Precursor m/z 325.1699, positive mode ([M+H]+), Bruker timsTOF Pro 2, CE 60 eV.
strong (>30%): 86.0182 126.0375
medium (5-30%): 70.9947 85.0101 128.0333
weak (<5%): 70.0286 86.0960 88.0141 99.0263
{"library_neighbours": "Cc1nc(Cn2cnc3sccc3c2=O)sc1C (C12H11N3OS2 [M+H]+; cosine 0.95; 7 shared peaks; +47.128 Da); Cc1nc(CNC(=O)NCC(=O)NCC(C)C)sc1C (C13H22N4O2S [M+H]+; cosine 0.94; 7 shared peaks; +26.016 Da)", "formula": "C15H24N4O2S", "fragments": "126.0375 C6H8NS+", "rdbe": "6", "smiles": "Cc1nc(CNC(=O)NCCC(=O)NC2CCCC2)sc1C"}
